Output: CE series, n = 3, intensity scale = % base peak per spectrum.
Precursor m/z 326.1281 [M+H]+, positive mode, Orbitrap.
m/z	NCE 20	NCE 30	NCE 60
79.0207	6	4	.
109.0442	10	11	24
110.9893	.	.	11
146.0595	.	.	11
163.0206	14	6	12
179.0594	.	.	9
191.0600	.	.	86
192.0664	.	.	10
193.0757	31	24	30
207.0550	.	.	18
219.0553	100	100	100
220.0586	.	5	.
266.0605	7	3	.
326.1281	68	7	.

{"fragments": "219.0553 C14H7N2O+; 207.0550 C13H7N2O+; 193.0757 C13H9N2+; 191.0600 C13H7N2+", "formula": "C21H15N3O", "smiles": "Cc1ccccc1NC(=O)c1cc(C#N)c2c3ccccc3ccn12"}
